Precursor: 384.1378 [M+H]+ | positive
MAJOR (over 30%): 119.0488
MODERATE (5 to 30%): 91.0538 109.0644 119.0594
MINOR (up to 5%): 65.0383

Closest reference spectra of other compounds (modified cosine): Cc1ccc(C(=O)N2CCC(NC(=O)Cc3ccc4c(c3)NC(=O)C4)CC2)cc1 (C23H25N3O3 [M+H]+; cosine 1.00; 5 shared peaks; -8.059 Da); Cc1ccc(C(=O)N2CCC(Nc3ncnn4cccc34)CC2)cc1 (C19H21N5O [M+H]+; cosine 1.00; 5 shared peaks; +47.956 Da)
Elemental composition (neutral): C20H21N3O3S
Which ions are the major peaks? 119.0488 C8H7O+, 91.0538 C7H7+
Rings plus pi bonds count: 12
Give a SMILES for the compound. c1ccc2c(c1)C(=NC1CCN(C(=O)c3ccc(C)cc3)CC1)NS2(=O)=O
Instrument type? Orbitrap ID-X
Which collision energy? 60% (normalized)
